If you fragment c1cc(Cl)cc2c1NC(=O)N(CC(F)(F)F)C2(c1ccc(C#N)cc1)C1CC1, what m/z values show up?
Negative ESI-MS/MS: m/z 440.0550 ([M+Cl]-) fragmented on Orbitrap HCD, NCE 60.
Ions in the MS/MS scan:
316.0633	24	C19H11ClN3-
294.0214	12
289.0526	12	C18H10ClN2-
267.0306	13
251.0370	49	C15H8ClN2-
213.0219	18	C12H6ClN2-
151.9907	13	C7H3ClNO-
102.0345	100	C7H4N-
41.9982	16	CNO-
